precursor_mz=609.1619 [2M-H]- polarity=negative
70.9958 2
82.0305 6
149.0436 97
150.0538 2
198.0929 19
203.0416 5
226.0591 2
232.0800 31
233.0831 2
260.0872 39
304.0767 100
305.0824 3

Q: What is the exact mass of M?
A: 305.0834
Q: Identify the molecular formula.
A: C14H15N3O3S
Q: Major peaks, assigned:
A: 260.0872 C13H14N3OS-, 82.0305 C4H4NO-
Q: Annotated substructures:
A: carboxylic acid, amide, benzene ring
Q: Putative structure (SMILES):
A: CCC(NC(=O)c1snnc1C)(C(=O)O)c1ccccc1
Q: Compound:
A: 2-[(4-methyl-1,2,3-thiadiazol-5-yl)formamido]-2-phenylbutanoic acid
Q: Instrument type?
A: Bruker timsTOF Pro 2
Q: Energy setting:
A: 20/40/60 eV combined
Q: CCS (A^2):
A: 235.0
